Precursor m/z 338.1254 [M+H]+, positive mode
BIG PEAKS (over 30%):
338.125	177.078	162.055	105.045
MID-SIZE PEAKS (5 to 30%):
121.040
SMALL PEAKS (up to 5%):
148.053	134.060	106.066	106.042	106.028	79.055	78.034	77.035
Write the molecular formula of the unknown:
C17H15N5O3
Annotate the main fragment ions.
177.078 C8H9N4O+; 162.055 C9H8NO2+; 134.060 C8H8NO+; 121.040 C6H5N2O+; 105.045 C6H5N2+
Can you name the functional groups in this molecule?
amide, pyridine
Predicted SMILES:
O=C(NCc1nc(-c2ccncc2)no1)c1cc2c([nH]c1=O)CCC2
Library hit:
2-oxo-N-{[3-(pyridin-4-yl)-1,2,4-oxadiazol-5-yl]methyl}-1H,2H,5H,6H,7H-cyclopenta[b]pyridine-3-carboxamide
Which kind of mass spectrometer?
Bruker timsTOF Pro 2
Energy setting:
stepped 20/40/60 eV
Collision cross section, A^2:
194.0
